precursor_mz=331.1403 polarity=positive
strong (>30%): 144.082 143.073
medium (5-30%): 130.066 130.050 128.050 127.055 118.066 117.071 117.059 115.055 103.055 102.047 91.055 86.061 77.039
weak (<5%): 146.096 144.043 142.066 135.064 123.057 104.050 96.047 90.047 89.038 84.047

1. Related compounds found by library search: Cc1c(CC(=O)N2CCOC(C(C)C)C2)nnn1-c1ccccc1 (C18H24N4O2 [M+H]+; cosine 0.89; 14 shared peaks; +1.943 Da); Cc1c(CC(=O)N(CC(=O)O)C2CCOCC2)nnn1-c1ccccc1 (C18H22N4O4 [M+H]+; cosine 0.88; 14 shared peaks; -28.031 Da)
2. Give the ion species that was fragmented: [M+H]+
3. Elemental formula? C16H18N4O4
4. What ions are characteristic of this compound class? 77.039 = phenyl
5. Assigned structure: Cc1c(CC(=O)N2CCOC(C(=O)O)C2)nnn1-c1ccccc1
6. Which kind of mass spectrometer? Bruker timsTOF Pro 2
7. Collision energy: 60 eV
8. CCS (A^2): 174.0
